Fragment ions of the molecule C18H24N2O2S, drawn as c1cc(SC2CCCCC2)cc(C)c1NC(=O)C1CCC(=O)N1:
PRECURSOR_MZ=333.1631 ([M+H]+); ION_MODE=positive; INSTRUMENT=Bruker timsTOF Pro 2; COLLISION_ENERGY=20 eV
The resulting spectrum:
333.165 (rel. 10)(C18H25N2O2S+) 251.086 (rel. 100)(C12H15N2O2S+) 222.132 (rel. 23)(C13H20NS+) 140.054 (rel. 28)(C7H10NS+) 84.045 (rel. 28)(C4H6NO+) 83.086 (rel. 5)(C6H11+)
Collision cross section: 194.2
